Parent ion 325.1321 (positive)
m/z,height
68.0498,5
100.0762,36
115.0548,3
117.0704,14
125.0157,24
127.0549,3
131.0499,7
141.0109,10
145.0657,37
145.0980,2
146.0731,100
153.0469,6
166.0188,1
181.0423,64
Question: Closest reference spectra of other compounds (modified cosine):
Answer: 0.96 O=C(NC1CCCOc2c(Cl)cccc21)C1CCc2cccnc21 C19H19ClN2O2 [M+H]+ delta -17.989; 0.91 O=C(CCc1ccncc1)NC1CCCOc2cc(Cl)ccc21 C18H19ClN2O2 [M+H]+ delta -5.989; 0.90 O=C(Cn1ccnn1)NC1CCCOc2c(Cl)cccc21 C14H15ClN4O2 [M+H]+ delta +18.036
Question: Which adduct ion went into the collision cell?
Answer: [M+H]+
Question: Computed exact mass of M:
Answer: 324.1241
Question: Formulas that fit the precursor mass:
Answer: C16H21ClN2O3 (+2.3 ppm), C14H17FN4O4 (+4.4 ppm), C9H17F5N4O3 (+8.5 ppm), C13H21FO8 (+8.6 ppm); 49 CHNOPSFCl formulas within 10 ppm
Question: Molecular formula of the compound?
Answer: C16H21ClN2O3
Question: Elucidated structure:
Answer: COC1CNC(C(=O)NC2CCCOc3c(Cl)cccc32)C1
Question: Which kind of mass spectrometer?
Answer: Bruker timsTOF Pro 2
Question: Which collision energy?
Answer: 40 eV
Question: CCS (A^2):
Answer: 180.1
